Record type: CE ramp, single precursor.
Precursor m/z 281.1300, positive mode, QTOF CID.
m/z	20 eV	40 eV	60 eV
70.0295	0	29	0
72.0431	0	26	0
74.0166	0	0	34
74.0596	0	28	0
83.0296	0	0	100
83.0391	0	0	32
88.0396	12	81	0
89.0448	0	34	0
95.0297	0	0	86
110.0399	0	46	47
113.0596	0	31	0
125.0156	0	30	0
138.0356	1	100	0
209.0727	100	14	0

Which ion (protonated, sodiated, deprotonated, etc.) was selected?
[M+H]+
Neutral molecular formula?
C14H17FN2O3
Structure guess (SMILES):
CC1CCOCCN1C(=O)C(=O)Nc1cccc(F)c1
